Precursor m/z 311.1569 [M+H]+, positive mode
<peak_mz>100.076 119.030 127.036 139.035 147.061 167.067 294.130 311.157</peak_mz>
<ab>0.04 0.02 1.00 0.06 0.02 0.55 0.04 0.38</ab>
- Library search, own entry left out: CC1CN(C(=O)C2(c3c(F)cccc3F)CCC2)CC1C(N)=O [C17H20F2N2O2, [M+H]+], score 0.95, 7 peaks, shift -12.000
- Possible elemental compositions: C11H26N4O2S2 (-0.3 ppm), C16H20F2N2O2 (+1.1 ppm), C13H24F2N2O2S (-9.8 ppm); 28 CHNOPSFCl formulas within 10 ppm
- Formula: C16H20F2N2O2
- Structure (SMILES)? NCC1CN(C(=O)C2(c3c(F)cccc3F)CCC2)CCO1
- Assigned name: 1-{4-[1-(2,6-difluorophenyl)cyclobutanecarbonyl]morpholin-2-yl}methanamine
- MS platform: Bruker timsTOF Pro 2
- Energy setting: stepped 20/40/60 eV
- CCS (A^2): 165.0
